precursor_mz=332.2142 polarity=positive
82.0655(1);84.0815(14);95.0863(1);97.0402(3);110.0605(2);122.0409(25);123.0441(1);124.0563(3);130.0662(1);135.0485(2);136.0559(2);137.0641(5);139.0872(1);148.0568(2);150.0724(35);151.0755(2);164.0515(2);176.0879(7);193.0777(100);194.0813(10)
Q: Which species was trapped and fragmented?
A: [M+H]+
Q: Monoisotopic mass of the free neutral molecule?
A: 331.2060
Q: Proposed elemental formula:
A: C19H26FN3O
Q: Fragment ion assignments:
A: 193.0777 C10H10FN2O+; 176.0879 C11H11FN+; 150.0724 C9H9FN+; 122.0409 C7H5FN+; 84.0815 C5H10N+
Q: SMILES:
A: O=C(NCC1(C2CC2)CC1)N1CCC(Nc2ccccc2F)CC1
Q: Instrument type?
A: Bruker timsTOF Pro 2
Q: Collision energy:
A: 40 eV
Q: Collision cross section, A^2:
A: 181.4
